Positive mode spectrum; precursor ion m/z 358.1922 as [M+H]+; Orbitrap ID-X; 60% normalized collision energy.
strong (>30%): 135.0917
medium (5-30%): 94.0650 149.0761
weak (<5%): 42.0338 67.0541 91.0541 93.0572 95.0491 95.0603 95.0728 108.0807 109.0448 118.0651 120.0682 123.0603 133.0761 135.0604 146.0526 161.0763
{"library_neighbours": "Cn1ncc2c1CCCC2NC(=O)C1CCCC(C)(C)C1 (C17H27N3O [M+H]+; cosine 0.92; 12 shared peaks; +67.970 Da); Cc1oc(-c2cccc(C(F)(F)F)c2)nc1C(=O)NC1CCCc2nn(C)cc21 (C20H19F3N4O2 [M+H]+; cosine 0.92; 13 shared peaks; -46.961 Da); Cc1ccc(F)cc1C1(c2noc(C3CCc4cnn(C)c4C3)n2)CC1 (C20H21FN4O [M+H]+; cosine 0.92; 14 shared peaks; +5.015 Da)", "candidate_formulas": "C20H24FN3O2 (-0.9 ppm), C22H28ClNO (-2.9 ppm), C16H33Cl2NO3 (+3.3 ppm), C14H30Cl2FN5 (-3.7 ppm), C17H25F2N3O3 (-4.1 ppm); 23 CHNOPSFCl formulas within 5 ppm", "formula": "C20H24FN3O2", "precursor_ion": "C20H25FN3O2+", "groups": "amide; benzene ring; pyrazole; aryl fluoride", "smiles": "Cn1cc2c(n1)CCCC2NC(=O)C1(c2cccc(F)c2)CCOCC1"}
